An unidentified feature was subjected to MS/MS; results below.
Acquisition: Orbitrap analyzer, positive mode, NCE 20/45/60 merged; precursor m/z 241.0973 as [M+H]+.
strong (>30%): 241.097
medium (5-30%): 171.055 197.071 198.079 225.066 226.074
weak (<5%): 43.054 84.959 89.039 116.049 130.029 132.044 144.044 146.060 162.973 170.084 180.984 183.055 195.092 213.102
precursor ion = C14H13N2O2+
fragments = 226.074 C13H10N2O2+; 225.066 C13H9N2O2+; 198.079 C12H10N2O+; 197.071 C12H9N2O+; 171.055 C10H7N2O+
formula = C14H12N2O2
smiles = CC(C)c1nc2c([nH]1)C(=O)C(=O)c1ccccc1-2
